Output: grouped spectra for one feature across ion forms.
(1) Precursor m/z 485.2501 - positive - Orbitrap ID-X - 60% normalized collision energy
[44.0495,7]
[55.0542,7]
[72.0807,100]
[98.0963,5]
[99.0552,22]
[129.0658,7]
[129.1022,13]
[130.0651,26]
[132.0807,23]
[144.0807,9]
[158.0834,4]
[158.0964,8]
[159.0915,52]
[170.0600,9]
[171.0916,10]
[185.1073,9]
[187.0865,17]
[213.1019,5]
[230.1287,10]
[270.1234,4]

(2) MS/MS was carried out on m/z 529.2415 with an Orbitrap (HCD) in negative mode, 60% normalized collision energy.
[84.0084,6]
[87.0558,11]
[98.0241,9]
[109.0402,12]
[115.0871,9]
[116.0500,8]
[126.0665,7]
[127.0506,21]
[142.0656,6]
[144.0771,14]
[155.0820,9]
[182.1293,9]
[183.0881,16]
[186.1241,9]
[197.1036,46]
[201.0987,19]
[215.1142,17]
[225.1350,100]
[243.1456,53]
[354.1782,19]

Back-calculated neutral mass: 484.2428 from 485.2501 as [M+H]+, 484.2433 from 529.2415 as [M+HCOO]-.
formula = C24H32N6O5
fragments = from the [M+HCOO]- precursor, 354.1782 C15H24N5O5-, 116.0500 C8H6N-
smiles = CC1NC(=O)C(Cc2c[nH]c3ccccc23)NC(=O)C(C)NC(=O)C(C(C)C)NC(=O)CNC1=O
name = Segetalin b
